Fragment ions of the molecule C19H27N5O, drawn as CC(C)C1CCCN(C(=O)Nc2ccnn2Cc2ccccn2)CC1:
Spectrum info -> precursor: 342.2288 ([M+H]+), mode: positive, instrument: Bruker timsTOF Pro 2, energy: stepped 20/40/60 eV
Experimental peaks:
92.0508 -> 28, 142.1601 -> 23, 201.0781 -> 100
342.2301 -> 6
